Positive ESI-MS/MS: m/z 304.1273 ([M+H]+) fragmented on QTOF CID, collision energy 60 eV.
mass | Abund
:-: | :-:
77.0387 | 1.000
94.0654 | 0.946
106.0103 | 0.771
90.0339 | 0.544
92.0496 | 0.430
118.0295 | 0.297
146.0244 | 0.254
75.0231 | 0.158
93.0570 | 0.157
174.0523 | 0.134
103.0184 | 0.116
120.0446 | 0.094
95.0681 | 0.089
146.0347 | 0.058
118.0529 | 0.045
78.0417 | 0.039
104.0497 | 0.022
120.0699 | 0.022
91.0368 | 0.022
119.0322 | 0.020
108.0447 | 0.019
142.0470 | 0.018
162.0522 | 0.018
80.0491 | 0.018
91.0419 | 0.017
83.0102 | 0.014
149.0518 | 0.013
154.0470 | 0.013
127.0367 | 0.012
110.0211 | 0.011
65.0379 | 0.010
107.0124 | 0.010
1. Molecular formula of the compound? C13H16F3N3O2
2. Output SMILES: CC(C)NC(=O)Nc1cccc(C(=O)NCC(F)(F)F)c1
3. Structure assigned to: 3-{[(propan-2-yl)carbamoyl]amino}-N-(2,2,2-trifluoroethyl)benzamide
